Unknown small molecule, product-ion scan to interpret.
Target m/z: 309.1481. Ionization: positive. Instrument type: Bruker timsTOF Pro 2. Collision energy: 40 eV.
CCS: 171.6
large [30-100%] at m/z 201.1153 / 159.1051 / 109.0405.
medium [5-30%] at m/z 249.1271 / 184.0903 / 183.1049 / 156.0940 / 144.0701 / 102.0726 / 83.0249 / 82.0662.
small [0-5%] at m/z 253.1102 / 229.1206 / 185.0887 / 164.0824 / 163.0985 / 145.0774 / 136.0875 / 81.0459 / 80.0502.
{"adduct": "[M+H]+", "formula": "C13H17FN6O2", "smiles": "Cc1nc(C(=O)NCC2CC(F)CN2c2nnc(C)o2)c[nH]1"}
